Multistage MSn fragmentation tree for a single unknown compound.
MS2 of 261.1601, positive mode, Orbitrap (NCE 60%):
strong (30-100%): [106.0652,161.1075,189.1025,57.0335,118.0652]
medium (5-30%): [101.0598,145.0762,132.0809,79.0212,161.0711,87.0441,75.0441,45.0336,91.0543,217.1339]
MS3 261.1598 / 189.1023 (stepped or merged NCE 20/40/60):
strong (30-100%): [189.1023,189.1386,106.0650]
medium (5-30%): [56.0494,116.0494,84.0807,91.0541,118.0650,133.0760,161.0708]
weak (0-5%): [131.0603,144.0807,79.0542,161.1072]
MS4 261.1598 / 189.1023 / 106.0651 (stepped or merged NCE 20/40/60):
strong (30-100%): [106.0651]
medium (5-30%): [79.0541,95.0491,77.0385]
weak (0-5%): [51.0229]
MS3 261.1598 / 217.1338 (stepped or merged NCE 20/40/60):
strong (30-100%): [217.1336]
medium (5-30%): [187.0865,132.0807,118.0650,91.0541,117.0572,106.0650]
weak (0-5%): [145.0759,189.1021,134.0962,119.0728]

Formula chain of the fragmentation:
C15H21N2O2+, minus C4H8O gives C11H13N2O+, minus C4H5NO gives C7H8N+
C15H21N2O2+, minus C2H4O gives C13H17N2O+
ADDUCT: [M+H-H2O]+
FORMULA: C15H22N2O3
SMILES: CCNCc1ccccc1NC(=O)C1OCCOC1C
